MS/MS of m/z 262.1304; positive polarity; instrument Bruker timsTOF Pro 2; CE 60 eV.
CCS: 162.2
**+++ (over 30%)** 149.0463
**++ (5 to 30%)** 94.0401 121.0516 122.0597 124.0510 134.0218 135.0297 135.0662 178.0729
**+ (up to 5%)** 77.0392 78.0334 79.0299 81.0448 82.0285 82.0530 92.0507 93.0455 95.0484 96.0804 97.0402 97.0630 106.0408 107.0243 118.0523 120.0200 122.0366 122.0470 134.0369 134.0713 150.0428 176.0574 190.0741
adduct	[M+H]+
candidate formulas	C7H18F3N5S (-1.4 ppm), C12H15N5O2 (+2.1 ppm), C10H20N3O3P (-4.2 ppm), C9H19ClF3N3 (+4.5 ppm); 11 CHNOPSFCl formulas within 10 ppm
formula	C12H15N5O2
fragments	178.0729 C7H8N5O+; 149.0463 C6H5N4O+; 135.0297 C5H3N4O+; 121.0516 C5H5N4+; 77.0392 C6H5+
smiles	Cn1ncc2c(=O)[nH]c(N3CC(O)C4(CC4)C3)nc21
name	6-{7-hydroxy-5-azaspiro[2.4]heptan-5-yl}-1-methyl-1H,4H,5H-pyrazolo[3,4-d]pyrimidin-4-one
